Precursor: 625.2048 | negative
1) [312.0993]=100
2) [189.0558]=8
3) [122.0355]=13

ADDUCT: [2M-H]-
NEUTRAL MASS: 313.1063
FORMULA: C16H15N3O4
FRAGMENTS: 312.0993 C16H14N3O4-; 189.0558 C11H9O3-; 122.0355 C5H4N3O-
SMILES: COc1ccc2c(CC(=O)NCc3cc[nH]n3)cc(=O)oc2c1
INSTRUMENT: Bruker timsTOF Pro 2
COLLISION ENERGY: 20 eV
CCS: 221.4
